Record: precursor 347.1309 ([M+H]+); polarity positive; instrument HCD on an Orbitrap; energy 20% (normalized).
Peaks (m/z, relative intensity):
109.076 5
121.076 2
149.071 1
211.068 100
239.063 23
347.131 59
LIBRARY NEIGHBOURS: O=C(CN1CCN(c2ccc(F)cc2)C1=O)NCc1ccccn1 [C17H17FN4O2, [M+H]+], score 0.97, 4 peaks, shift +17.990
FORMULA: C17H16F2N4O2
GROUPS: amide, urea, benzene ring, pyridine, aryl fluoride
SMILES: Cc1ccnc(NC(=O)CN2CCN(c3ccc(F)c(F)c3)C2=O)c1
